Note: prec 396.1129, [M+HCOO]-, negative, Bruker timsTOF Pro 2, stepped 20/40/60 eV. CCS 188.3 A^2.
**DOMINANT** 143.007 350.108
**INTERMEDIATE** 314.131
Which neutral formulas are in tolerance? C16H19FN3O3P (-0.3 ppm), C17H19ClFN3O2 (-0.8 ppm), C9H23ClFN5O4S (+1.0 ppm), C13H21NO10 (-5.3 ppm), C21H13N5O (+7.7 ppm); 78 CHNOPSFCl formulas within 10 ppm
Identify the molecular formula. C17H19ClFN3O2
What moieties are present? amide; benzene ring; pyrazole; aryl fluoride; aryl chloride
Structure, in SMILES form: Cc1nn(C)cc1C1OCCC1NC(=O)Cc1ccc(F)cc1Cl
Which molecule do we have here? 2-(2-chloro-4-fluorophenyl)-N-[(2R,3S)-2-(1,3-dimethyl-1H-pyrazol-4-yl)oxolan-3-yl]acetamide
